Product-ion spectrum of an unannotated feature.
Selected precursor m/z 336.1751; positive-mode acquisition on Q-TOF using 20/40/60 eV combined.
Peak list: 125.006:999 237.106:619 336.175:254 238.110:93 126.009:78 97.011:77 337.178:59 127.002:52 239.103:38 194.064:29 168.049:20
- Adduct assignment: [M+H]+
- what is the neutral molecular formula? C17H25N3O2S
- Substructures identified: amide, tertiary amine, piperazine, pyrrolidine, thiophene
- Proper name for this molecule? 2-[4-(4-methylthiophene-3-carbonyl)piperazin-1-yl]-1-(pyrrolidin-1-yl)propan-1-one
- SMILES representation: Cc1cscc1C(=O)N1CCN(C(C)C(=O)N2CCCC2)CC1
